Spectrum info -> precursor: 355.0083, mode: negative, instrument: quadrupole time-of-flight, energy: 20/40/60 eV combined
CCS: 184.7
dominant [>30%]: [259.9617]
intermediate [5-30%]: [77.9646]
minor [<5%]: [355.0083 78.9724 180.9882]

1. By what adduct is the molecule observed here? [M-H]-
2. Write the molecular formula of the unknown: C13H13ClN4O2S2
3. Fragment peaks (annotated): 259.9617 C9H7ClNO2S2-, 180.9882 C9H6ClS-, 77.9646 NO2S-
4. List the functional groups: sulfonamide, benzene ring, thiophene, aryl chloride
5. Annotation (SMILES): Cc1sc2ccc(Cl)cc2c1S(=O)(=O)NC(C)c1nc[nH]n1
